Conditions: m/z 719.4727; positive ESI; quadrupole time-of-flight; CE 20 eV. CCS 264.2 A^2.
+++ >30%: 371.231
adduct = [2M+Na]+
formula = C20H32N2O3
